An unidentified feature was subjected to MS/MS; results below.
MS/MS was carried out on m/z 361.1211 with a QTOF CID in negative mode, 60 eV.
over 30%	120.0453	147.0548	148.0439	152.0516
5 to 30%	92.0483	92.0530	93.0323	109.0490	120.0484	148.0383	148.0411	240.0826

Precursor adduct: [M+HCOO]-. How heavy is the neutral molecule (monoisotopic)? 316.1223. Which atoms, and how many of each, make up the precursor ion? C18H18FN2O5-. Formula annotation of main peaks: 240.0826 C15H11FNO-, 152.0516 C8H7FNO-, 120.0453 C7H6NO-. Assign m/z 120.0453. C7H6NO-. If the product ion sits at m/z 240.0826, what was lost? C3H7NO4. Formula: C17H17FN2O3. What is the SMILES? Cc1cc(C(=O)NCc2cccc(OCC(N)=O)c2)ccc1F.
